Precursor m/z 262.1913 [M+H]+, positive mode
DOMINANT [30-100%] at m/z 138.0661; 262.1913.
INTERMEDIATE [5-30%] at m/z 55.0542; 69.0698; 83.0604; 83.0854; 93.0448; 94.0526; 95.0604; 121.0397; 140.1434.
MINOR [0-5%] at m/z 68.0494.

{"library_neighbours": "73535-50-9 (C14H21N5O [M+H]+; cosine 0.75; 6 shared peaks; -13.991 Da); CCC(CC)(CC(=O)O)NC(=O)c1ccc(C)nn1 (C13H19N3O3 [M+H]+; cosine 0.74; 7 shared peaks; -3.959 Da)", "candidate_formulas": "C15H23N3O (-0.3 ppm), C12H24FN3O2 (-4.7 ppm)", "formula": "C15H23N3O", "fragments": "138.0661 C6H8N3O+, 121.0397 C6H5N2O+, 95.0604 C5H7N2+, 94.0526 C5H6N2+, 69.0698 C5H9+", "smiles": "CCC(NC(=O)Cc1cncnc1)C1CCCCC1", "name": "N-(1-cyclohexylpropyl)-2-(pyrimidin-5-yl)acetamide", "instrument": "Orbitrap ID-X", "collision_energy": "merged NCE 20/45/60"}
